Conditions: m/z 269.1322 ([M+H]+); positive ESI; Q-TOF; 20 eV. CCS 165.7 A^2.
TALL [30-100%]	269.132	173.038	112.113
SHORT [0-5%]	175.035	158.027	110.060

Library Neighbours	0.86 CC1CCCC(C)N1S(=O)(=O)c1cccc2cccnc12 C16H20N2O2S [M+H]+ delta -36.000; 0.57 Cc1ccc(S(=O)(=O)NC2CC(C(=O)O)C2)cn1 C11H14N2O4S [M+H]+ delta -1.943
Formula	C13H20N2O2S
Fragments	175.035 C9H7N2S+, 173.038 C6H9N2O2S+, 158.027 C6H8NO2S+, 112.113 C7H14N+
Smiles	C1CC(CC)C(NS(=O)(=O)c2ccc(C)nc2)C1
